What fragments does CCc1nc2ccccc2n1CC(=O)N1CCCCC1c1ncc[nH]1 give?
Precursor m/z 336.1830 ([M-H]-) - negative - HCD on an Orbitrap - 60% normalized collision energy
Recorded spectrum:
big peaks [> 30 %]:
41.998, 106.054, 143.062, 144.070, 150.104, 157.077
mid-size peaks [5–30 %]:
67.030, 117.046, 131.061, 133.077, 145.077, 148.088, 159.093, 176.060, 185.073
small peaks [≤ 5 %]:
121.077
